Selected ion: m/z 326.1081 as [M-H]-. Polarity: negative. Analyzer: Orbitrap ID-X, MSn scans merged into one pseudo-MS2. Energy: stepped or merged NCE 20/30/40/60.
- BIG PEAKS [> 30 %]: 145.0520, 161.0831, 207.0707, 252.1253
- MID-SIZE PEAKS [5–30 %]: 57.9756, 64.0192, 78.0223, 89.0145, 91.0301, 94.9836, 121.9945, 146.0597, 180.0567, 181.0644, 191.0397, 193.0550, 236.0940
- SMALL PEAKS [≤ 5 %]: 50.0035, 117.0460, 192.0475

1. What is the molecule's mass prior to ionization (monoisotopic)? 327.1154
2. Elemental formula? C16H17N5OS
3. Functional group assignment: amide; thioether; benzene ring
4. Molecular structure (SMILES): CC(C)c1nnc2ccc(SCC(=O)Nc3ccccc3)nn12
